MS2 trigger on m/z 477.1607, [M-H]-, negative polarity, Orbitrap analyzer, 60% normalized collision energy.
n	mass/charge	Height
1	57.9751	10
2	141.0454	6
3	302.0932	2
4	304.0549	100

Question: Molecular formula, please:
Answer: C25H26N4O4S
Question: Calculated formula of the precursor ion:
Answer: C25H25N4O4S-
Question: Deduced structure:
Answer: COc1ccc(C)cc1-n1c(SCC(=O)NCC2CCCO2)nc2c([nH]c3ccccc32)c1=O
